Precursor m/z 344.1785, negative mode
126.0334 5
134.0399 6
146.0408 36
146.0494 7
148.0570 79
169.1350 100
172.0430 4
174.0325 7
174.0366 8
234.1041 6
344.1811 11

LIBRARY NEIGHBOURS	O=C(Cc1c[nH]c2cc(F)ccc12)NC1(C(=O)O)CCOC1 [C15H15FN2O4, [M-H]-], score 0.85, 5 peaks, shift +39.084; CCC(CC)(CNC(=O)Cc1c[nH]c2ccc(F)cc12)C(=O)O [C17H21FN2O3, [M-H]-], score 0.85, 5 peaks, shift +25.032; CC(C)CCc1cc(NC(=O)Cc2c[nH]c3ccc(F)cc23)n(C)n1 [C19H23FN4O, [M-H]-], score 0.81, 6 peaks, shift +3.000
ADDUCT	[M-H]-
NEUTRAL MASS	345.1853
CANDIDATE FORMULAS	C19H24FN3O2 (+1.5 ppm), C14H24F5N3O (+5.3 ppm), C13H29ClFN3O4 (+7.9 ppm), C16H25F6N (-9.7 ppm); 39 CHNOPSFCl formulas within 10 ppm
FORMULA	C19H24FN3O2
SMILES	C1CCCC(C(=O)NCCNC(=O)Cc2c[nH]c3cc(F)ccc23)C1
INSTRUMENT	Bruker timsTOF Pro 2
COLLISION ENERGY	40 eV
CCS	188.1
